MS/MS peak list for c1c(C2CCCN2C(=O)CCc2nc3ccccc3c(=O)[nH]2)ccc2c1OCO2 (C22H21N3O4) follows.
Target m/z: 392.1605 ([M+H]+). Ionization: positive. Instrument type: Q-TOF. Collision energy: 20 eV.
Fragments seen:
tall (> 30 %):
192.1025	201.0663	392.1608
medium (5–30 %):
175.0764
